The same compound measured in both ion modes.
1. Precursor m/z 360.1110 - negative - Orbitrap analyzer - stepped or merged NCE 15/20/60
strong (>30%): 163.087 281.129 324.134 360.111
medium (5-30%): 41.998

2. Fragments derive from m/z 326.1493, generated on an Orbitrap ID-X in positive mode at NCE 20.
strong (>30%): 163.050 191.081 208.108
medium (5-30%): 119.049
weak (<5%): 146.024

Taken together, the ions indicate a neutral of 325.1416 from 360.1110 as [M+Cl]-, 325.1420 from 326.1493 as [M+H]+.
1. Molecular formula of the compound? C18H19N3O3
2. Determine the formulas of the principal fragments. from the [M+H]+ precursor, 208.108 C10H14N3O2+; 191.081 C10H11N2O2+; 163.050 C8H7N2O2+; 119.049 C8H7O+
3. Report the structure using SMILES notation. CN(C)C(=O)c1cccc(NC(=O)NC2COc3ccccc32)c1
